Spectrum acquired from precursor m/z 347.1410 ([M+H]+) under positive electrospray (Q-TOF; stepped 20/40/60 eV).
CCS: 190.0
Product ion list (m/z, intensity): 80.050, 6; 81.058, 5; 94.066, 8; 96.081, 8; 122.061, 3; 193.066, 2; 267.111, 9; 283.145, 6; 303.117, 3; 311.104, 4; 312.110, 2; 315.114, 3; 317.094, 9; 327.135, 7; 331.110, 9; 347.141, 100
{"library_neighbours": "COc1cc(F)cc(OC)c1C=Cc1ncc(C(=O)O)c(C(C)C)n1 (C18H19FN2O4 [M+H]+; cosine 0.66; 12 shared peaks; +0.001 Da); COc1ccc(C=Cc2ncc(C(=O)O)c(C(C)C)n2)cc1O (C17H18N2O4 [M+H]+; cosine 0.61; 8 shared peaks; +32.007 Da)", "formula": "C18H19FN2O4", "fragments": "331.110 C17H16FN2O4+, 317.094 C16H14FN2O4+, 267.111 C16H15N2O2+", "smiles": "COc1cc(F)c(C=Cc2ncc(C(=O)O)c(C(C)C)n2)cc1OC"}
